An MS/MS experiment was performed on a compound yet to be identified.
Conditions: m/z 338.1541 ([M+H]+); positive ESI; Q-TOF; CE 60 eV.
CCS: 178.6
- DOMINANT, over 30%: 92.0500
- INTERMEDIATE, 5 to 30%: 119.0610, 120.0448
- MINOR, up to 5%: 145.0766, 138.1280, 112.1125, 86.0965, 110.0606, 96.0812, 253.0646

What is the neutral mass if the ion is [M+H]+? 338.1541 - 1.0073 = 337.1468 Da.
Elemental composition C16H23N3O3S (+2.4 ppm, RDBE 7), picked from 47 formulas within 10 ppm.
Sub-formulas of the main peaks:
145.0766 C9H9N2+, loss of C7H15NO3S
120.0448 C7H6NO+, loss of C9H18N2O2S
119.0610 C7H7N2+, loss of C9H17NO3S
92.0500 C6H6N+, loss of C10H18N2O3S
Fragment-to-structure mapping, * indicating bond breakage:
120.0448 *C(=O)c1cccc(C)n1
92.0500 *c1cccc(C)n1
Matched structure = N-[1,1-dioxo-4-(piperidin-1-yl)-1lambda6-thiolan-3-yl]-6-methylpyridine-2-carboxamide, C16H23N3O3S, Cc1cccc(C(=O)NC2CS(=O)(=O)CC2N2CCCCC2)n1
